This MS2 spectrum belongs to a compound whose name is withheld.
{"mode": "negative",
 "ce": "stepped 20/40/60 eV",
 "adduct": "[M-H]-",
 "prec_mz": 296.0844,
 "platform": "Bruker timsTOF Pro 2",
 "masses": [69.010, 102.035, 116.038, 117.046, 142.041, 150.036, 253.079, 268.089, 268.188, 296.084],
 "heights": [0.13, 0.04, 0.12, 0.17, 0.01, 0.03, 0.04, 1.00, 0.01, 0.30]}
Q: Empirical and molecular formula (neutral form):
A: C16H12FN3O2
Q: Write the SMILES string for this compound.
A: Cc1ccc(F)cc1NC(=O)c1cccc(-c2ncon2)c1
